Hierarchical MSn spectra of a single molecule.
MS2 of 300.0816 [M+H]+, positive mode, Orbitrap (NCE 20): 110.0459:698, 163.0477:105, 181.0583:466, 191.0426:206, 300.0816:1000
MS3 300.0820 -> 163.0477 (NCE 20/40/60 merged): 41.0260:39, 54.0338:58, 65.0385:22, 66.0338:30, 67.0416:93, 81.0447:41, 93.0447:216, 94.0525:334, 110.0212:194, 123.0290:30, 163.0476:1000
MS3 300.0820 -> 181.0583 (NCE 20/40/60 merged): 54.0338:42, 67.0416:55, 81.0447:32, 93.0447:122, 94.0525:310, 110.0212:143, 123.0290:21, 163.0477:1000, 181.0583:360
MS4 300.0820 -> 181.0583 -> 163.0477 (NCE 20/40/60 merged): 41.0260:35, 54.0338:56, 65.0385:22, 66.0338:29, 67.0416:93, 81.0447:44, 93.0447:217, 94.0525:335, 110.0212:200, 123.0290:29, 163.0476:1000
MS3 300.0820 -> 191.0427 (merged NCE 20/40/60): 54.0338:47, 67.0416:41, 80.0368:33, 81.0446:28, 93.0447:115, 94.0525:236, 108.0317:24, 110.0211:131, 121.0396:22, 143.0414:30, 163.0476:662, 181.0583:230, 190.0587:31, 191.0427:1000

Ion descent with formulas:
C10H9F3N7O+ -(C4H3N5O)-> C6H6F3N2+
{"formula": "C10H8F3N7O", "smiles": "FC(F)(F)Cn1ccc(Cc2nc(-c3ncn[nH]3)no2)n1"}
